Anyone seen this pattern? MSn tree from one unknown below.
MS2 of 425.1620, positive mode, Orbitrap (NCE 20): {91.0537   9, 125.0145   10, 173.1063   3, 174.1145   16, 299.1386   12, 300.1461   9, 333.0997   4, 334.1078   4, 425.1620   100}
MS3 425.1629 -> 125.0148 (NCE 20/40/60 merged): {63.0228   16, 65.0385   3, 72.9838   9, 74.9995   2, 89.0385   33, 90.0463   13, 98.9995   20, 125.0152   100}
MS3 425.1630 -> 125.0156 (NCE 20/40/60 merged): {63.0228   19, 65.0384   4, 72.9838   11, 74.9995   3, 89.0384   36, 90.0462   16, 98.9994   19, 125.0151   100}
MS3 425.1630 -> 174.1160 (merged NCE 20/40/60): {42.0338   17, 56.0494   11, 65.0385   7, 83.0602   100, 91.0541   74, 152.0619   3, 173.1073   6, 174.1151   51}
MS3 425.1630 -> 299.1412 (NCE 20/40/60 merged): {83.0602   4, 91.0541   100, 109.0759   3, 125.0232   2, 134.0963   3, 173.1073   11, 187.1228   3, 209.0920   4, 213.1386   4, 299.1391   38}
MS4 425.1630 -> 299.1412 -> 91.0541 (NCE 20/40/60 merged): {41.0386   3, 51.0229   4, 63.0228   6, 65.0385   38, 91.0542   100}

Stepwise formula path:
C24H26ClN2O3+ -(C17H20N2O3)-> C7H6Cl+
C24H26ClN2O3+ -(C17H20N2O3)-> C7H6Cl+
C24H26ClN2O3+ -(C13H12ClO3)-> C11H14N2+
Q: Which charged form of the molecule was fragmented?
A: [M+H]+
Q: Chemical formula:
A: C24H25ClN2O3
Q: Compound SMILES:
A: O=c1cc(CN2CCN(Cc3ccccc3)CC2)occ1OCc1cccc(Cl)c1
